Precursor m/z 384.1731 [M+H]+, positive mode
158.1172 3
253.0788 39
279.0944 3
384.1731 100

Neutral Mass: 383.1667
Candidate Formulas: C15H28Cl2FN5O (+0.9 ppm), C19H27FNO4P (-0.9 ppm), C21H25N3O2S (-2.4 ppm), C15H31Cl2N5S (-5.0 ppm); 42 CHNOPSFCl formulas within 5 ppm
Formula: C21H25N3O2S
Fragments: 253.0788 C15H13N2S+; 158.1172 C8H16NO2+
Class: Benzothiazepines / Dibenzothiazepines
Name: quetiapine
Smiles: OCCOCCN1CCN(C2=Nc3ccccc3Sc3ccccc32)CC1
Instrument: Orbitrap ID-X
Collision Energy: 15% (normalized)
